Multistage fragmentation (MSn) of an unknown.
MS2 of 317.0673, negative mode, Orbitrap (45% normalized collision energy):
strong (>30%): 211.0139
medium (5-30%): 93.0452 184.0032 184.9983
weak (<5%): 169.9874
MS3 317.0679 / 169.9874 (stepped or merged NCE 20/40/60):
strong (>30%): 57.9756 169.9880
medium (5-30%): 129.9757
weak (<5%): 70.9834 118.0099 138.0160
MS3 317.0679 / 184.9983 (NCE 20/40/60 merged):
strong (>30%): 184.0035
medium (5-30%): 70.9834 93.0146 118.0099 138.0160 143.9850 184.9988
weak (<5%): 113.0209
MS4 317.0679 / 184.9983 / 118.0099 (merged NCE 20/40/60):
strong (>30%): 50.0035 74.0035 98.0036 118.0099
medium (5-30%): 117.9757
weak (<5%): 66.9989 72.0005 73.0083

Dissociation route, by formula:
C15H11F2N4S-, minus C8H9N3 gives C7H2F2NS-
C15H11F2N4S-, minus C8H8N2 gives C7H3F2N2S-
Adduct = [M-H]-
Formula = C15H12F2N4S
Smiles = Fc1cc(F)c2nc(NC3CN(c4ccccn4)C3)sc2c1
